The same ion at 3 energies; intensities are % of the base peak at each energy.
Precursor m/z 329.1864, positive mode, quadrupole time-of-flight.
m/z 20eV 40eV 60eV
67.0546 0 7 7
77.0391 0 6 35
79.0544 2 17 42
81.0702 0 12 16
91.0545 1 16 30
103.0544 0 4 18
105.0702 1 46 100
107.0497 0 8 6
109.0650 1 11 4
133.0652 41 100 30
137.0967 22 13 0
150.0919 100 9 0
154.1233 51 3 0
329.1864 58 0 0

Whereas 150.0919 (C9H12NO+) is the most intense fragment under gentle conditions, 105.0702 (C8H9+) prevails under harsh ones.
ADDUCT: [M+H]+
FORMULA: C19H24N2O3
SMILES: O=C(NC1COc2ccccc2C1)NC1C2CCOC2C12CCC2
NAME: 1-(3,4-dihydro-2H-1-benzopyran-3-yl)-3-{4-oxaspiro[bicyclo[3.2.0]heptane-6,1'-cyclobutan]-7-yl}urea
